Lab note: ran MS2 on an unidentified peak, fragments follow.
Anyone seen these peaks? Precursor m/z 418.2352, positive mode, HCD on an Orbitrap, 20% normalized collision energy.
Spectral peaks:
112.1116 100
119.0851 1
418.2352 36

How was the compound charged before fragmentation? [M+H]+. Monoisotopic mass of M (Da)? 417.2277. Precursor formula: C23H28N7O+. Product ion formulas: 112.1116 C7H14N+. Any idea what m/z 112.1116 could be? C7H14N+. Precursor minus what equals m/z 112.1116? C16H14N6O. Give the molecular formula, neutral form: C23H27N7O. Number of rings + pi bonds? 14. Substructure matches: tertiary amine, benzene ring, pyridine, piperidine, pyrazole, pyrimidine. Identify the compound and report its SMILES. c1cc(-c2nn(CC3CCN(C)CC3)c3ncnc(N)c23)cc2ccc(OCC)nc12.
